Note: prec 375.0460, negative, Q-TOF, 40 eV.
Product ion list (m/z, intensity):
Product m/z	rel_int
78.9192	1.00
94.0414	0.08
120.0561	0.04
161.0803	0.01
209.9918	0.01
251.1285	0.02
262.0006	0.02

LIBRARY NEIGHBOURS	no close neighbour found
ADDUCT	[M-H]-
FORMULA	C16H17BrN4O2
FRAGMENTS	120.0561 C6H6N3-; 94.0414 C4H4N3-; 78.9192 Br-
GROUPS	carboxylic acid, tertiary amine, benzene ring, piperazine, aryl bromide
SMILES	O=C(O)c1ccc(CN2CCN(c3cnccn3)CC2)c(Br)c1
